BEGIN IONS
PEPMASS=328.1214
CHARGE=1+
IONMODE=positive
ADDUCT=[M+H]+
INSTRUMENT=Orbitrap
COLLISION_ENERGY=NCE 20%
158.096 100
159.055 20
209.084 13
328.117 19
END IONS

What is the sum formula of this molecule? C18H18ClN3O
Fragment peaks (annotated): 158.096 C11H12N+
Groups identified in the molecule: urea; benzene ring; indole; aryl chloride
Predicted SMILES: Cc1cc2cc(CNC(=O)Nc3ccc(Cl)cc3)ccc2n1C
